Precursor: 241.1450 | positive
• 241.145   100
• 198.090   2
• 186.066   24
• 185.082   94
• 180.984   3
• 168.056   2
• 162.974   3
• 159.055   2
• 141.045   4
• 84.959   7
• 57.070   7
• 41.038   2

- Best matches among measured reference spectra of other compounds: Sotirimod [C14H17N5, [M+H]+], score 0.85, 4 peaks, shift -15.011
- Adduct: [M+H]+
- Which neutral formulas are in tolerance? C14H16N4 (+0.9 ppm), C10H21FO5 (+1.8 ppm), C6H20N6O2S (+3.7 ppm), C11H17FN4O (-3.8 ppm)
- Which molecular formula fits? C14H16N4
- What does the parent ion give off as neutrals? C4H8 (butene) to 185.082
- Diagnostic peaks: 57.070 = butyl cation
- What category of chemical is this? Organoheterocyclic compounds > Quinolines and derivatives > Imidazoquinolines
- SMILES: CC(C)Cn1cnc2c(N)nc3ccccc3c21
- Which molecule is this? Imiquimod
- Instrument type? Orbitrap ID-X
- Energy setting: merged NCE 20/45/60
